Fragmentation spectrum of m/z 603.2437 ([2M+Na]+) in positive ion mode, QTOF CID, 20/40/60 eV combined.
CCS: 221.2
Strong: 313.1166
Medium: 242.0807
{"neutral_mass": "290.1267", "formula": "C15H18N2O4", "fragments": "313.1166 C15H18N2NaO4+, 242.0807 C14H12NO3+", "rdbe": "8", "smiles": "N1(c2ccc(CC(=O)NC(C)C(=O)O)cc2)CCCC1=O"}
